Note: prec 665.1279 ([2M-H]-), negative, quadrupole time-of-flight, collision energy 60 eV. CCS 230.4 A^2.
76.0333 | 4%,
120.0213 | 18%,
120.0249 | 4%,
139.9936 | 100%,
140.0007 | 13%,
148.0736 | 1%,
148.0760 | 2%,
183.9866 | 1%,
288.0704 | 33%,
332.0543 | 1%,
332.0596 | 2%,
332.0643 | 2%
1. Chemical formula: C16H15NO5S
2. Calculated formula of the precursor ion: C32H29N2O10S2-
3. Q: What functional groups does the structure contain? carboxylic acid; methoxy; aniline nitrogen; sulfonamide; benzene ring
4. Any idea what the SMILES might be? COc1ccc2c(c1)CCN2S(=O)(=O)c1ccc(C(=O)O)cc1
5. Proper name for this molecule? 4-[(5-methoxy-2,3-dihydro-1H-indol-1-yl)sulfonyl]benzoic acid
